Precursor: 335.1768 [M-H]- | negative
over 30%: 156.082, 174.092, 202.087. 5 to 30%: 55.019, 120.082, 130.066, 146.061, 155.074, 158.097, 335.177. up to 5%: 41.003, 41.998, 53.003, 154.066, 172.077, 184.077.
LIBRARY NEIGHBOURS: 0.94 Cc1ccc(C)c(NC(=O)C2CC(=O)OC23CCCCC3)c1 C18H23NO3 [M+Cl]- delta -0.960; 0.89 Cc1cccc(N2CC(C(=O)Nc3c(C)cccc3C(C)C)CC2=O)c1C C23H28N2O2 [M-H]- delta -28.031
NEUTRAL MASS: 336.1838
CANDIDATE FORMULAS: C21H24N2O2 (+0.9 ppm), C13H25F5N2O2 (+1.4 ppm), C16H27F3N2S (-1.9 ppm), C15H30Cl2N4 (-2.0 ppm), C11H22F2N8O2 (+2.1 ppm); 17 CHNOPSFCl formulas within 5 ppm
FORMULA: C21H24N2O2
SMILES: Cc1ccc(NC(=O)C2CC(=O)N(c3ccc(C)cc3C)C2)c(C)c1
NAME: N,1-bis(2,4-dimethylphenyl)-5-oxopyrrolidine-3-carboxamide
INSTRUMENT: Orbitrap ID-X, MSn scans merged into one pseudo-MS2
COLLISION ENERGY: merged NCE 20/30/40/60
